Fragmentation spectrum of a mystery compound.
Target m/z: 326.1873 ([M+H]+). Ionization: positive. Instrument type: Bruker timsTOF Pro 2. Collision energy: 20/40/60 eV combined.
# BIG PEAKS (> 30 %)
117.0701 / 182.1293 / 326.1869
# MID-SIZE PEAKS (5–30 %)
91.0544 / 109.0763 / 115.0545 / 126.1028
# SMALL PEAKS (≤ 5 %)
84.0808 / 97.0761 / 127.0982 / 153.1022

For [M+H]+ the neutral molecule weighs 326.1873 - 1.0073 = 325.1800.
A 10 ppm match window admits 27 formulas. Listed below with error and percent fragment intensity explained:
C16H24FN3O3 -0.4 ppm, 99%
C19H23N3O2 +3.1 ppm, 99%
C12H20FN9O +7.8 ppm, 100%
Fragment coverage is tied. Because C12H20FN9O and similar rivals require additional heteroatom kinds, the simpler C19H23N3O2 is chosen (+3.1 ppm; RDBE 10).
Reading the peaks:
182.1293 C9H16N3O+, loss of C10H8O
127.0982 C7H13NO+, loss of C12H11N2O
126.1028 C6H12N3+, loss of C13H12O2
117.0701 C9H9+, loss of C10H15N3O2
115.0545 C9H7+, loss of C10H17N3O2
109.0763 C6H9N2+, loss of C13H15NO2
91.0544 C7H7+, loss of C12H17N3O2; benzyl/tropylium
Give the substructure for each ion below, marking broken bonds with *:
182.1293 *N1CCCC(c2noc(CC)n2)C1
117.0701 *C1CCc2ccccc21
115.0545 *C1CCc2ccccc21
91.0544 *Cc1ccccc1*
Our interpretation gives 1-(2,3-dihydro-1H-indene-1-carbonyl)-3-(5-ethyl-1,2,4-oxadiazol-3-yl)piperidine (C19H23N3O2): CCc1nc(C2CCCN(C(=O)C3CCc4ccccc43)C2)no1
This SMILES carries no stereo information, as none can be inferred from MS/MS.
